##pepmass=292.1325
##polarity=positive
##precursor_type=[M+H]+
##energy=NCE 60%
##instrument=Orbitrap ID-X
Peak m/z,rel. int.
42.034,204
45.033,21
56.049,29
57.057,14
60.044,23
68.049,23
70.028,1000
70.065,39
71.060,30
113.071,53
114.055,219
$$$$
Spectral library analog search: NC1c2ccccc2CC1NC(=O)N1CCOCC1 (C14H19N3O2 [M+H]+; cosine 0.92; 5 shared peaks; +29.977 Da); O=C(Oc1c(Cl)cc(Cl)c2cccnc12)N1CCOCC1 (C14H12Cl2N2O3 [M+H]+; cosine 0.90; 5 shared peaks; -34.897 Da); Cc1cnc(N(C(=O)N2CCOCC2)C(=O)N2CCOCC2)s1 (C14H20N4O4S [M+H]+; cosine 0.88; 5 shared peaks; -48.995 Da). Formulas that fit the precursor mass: C11H21N3O4S (-0.2 ppm), C19H17NO2 (-2.4 ppm), C10H19FN5O2P (-2.8 ppm), C12H14FN7O (+2.9 ppm), C11H19ClFN5O (-3.4 ppm); 12 CHNOPSFCl formulas within 5 ppm. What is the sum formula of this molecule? C11H21N3O4S. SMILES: C1CN(C(=O)N2CCN(S(=O)(=O)CC)CC2)CCO1. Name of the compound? 4-[4-(ethanesulfonyl)piperazine-1-carbonyl]morpholine.
